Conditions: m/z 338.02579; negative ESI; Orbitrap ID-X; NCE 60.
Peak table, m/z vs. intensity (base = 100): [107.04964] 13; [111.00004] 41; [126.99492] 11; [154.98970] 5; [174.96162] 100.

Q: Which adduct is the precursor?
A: [M-H]-
Q: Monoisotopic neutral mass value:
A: 339.0332
Q: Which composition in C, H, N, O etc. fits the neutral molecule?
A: C15H14ClNO4S
Q: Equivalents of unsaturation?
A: 9
Q: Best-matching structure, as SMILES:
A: c1ccccc1COC(=O)CNS(=O)(=O)c1ccc(Cl)cc1
